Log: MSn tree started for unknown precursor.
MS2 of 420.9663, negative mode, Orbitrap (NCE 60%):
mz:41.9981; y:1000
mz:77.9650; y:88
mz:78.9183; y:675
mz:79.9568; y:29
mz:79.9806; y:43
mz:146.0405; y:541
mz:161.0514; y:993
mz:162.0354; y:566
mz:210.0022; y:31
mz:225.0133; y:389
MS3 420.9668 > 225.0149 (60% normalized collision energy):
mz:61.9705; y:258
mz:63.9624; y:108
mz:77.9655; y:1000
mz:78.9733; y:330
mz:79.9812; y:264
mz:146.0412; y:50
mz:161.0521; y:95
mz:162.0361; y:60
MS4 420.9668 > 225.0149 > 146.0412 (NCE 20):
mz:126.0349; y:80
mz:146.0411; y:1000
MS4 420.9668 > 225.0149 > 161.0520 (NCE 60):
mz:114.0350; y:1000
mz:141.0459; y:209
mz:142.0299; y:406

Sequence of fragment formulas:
C17H11BrFN2O3S- -(C8H5BrO)-> C9H6FN2O2S- -(HNO2S)-> C9H5FN-
Adduct: [M-H]-
Formula: C17H12BrFN2O3S
Smiles: N(C(=O)Cc1ccc(Br)cc1)S(=O)(=O)c1ccc(F)c2ncccc12
